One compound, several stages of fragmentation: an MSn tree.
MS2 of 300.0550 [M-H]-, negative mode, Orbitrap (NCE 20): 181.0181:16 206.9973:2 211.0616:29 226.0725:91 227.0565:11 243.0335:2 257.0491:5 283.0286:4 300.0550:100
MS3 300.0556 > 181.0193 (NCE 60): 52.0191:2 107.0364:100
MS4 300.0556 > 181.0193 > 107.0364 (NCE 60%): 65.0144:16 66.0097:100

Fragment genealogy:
C13H10N5O2S- -(C7H5NO)-> C6H5N4OS- -(C2H2OS)-> C4H3N4-
Question: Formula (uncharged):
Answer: C13H11N5O2S
Question: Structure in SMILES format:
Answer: C(N)(=O)CSc1nc2[nH]ncc2c(=O)n1-c1ccccc1
